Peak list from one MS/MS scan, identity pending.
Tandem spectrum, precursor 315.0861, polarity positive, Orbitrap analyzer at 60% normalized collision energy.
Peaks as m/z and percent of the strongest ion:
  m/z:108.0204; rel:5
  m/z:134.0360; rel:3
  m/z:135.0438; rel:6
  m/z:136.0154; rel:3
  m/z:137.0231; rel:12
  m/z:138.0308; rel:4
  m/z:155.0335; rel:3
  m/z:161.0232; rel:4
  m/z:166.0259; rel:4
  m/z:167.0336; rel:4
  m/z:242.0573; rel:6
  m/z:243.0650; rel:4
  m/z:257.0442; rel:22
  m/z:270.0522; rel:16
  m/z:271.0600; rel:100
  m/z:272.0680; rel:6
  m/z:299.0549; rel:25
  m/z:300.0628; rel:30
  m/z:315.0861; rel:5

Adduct [M+H]+ -> M = 315.0861 - 1.0073 = 314.0788 Da
Mass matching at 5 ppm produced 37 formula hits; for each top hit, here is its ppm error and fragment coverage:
C15H16F2O3S 0.0 ppm, 100%
C17H14O6 -0.7 ppm, 100%
C8H16FN4O6P -1.0 ppm, 91%
C8H16F2N6OS2 -2.2 ppm, 91%
C10H14N6O4S -2.9 ppm, 90%
Coverage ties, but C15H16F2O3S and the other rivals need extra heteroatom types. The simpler C17H14O6 is right (-0.7 ppm; RDBE 11).
Sub-formulas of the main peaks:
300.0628 C16H12O6+, loss of a methyl radical (CH3)
299.0549 C16H11O6+, loss of CH4
271.0600 C15H11O5+, loss of C2H4O
270.0522 C15H10O5+, loss of C2H5O
257.0442 C14H9O5+, loss of C3H6O
Final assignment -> 5,7-Dimethoxyluteolin, C17H14O6, COc1cc(OC)c2c(=O)cc(-c3ccc(O)c(O)c3)oc2c1
Identify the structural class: Phenylpropanoids and polyketides / Flavonoids
